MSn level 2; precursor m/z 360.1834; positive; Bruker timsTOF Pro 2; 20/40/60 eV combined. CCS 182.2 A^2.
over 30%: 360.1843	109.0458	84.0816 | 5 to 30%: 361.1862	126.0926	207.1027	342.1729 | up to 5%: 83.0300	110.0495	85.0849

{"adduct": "[M+H]+", "neutral_mass": "359.1758", "formula": "C18H22FN5O2", "rdbe": "10", "groups": "amide; benzene ring; pyrrolidine; aryl fluoride", "smiles": "CC(=O)N1CCC(C)(C(=O)Nc2nnn(Cc3ccccc3F)c2C)C1", "name": "1-acetyl-N-{1-[(2-fluorophenyl)methyl]-5-methyl-1H-1,2,3-triazol-4-yl}-3-methylpyrrolidine-3-carboxamide"}
